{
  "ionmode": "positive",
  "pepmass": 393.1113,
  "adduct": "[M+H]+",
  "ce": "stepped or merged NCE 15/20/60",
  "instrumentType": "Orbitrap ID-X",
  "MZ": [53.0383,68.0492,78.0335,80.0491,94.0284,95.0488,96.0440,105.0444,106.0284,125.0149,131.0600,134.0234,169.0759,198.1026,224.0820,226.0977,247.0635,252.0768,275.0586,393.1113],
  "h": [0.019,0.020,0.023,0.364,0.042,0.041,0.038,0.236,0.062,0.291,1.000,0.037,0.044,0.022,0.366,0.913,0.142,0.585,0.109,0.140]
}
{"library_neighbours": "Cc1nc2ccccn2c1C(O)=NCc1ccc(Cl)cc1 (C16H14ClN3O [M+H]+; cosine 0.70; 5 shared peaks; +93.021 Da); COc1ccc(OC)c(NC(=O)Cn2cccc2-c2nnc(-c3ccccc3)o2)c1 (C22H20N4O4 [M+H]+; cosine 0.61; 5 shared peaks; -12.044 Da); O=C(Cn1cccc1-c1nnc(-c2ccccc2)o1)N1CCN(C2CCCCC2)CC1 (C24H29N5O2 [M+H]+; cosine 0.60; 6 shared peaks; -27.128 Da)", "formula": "C21H17ClN4O2", "diagnostic_ions": "125.0149 = chlorobenzyl", "smiles": "c1ccc(C(=O)NCc2cccc(Cl)c2)n1Cc1nc(-c2ccccc2)no1"}
